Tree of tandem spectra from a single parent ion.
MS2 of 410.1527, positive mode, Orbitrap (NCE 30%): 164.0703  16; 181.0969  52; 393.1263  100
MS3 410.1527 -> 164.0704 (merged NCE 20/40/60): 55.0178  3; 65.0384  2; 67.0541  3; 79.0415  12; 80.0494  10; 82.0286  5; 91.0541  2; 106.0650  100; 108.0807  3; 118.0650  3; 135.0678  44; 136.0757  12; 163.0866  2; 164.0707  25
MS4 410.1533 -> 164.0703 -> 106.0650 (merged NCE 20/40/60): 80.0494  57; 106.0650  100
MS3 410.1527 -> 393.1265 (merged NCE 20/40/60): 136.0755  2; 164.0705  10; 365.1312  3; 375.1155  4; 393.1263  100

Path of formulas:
C22H24N3O3S+ -(C13H14N2OS)-> C9H10NO2+ -(C2H2O2)-> C7H8N+
C22H24N3O3S+ -(H3N)-> C22H21N2O3S+
Precursor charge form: [M+H]+
Which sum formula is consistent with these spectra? C22H23N3O3S
Translate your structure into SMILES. NC(=O)C1CCN(C2CC(=O)N(c3ccccc3Sc3ccccc3)C2=O)CC1
Putative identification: 1-{2,5-dioxo-1-[2-(phenylsulfanyl)phenyl]pyrrolidin-3-yl}piperidine-4-carboxamide
